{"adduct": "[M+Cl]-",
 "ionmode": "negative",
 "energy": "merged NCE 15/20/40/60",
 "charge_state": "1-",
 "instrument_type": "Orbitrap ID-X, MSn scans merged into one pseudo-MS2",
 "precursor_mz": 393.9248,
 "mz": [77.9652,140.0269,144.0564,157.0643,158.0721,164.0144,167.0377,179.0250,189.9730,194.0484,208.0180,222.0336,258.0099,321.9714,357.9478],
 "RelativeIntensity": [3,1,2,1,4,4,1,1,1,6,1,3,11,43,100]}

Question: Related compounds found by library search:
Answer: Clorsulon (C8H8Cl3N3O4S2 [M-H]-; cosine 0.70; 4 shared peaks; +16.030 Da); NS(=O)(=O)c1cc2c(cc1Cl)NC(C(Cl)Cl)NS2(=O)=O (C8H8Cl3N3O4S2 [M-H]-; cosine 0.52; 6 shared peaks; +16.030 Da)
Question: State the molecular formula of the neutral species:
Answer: C9H11Cl2N3O4S2
Question: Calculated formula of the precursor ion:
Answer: C9H11Cl3N3O4S2-
Question: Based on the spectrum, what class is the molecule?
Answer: Thiadiazines / Benzothiadiazines
Question: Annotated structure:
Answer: N1c2cc(Cl)c(S(N)(=O)=O)cc2S(=O)(=O)N(C)C1CCl
Question: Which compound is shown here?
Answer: methyclothiazide
